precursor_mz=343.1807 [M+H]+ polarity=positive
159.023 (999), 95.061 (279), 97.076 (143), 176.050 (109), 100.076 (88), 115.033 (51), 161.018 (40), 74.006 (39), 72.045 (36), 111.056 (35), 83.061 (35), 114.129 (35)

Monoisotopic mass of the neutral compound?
342.1726
Top-ranked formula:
C15H26N4O3S
Parent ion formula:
C15H27N4O3S+
Which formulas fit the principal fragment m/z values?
115.033 C4H7N2S+; 114.129 C7H16N+; 111.056 C5H7N2O+; 100.076 C5H10NO+; 97.076 C5H9N2+; 95.061 C5H7N2+; 83.061 C4H7N2+; 72.045 C3H6NO+
functional_groups:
amide; sulfonamide; imidazole
Molecular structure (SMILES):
CCN(C(=O)CCNS(=O)(=O)c1cn(C)c(C)n1)C1CCCC1
Instrument:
Bruker timsTOF Pro 2
Collision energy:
60 eV
Collision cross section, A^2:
181.5
